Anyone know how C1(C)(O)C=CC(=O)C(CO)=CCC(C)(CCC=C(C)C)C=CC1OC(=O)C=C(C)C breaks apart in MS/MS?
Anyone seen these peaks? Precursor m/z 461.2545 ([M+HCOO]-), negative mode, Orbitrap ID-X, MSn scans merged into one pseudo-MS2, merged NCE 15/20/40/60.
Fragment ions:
**above 30% of base peak** 44.9978
**5-30%** 99.0450 461.2517
**below 5%** 197.0811 285.1845 315.1946 333.2051 415.2469
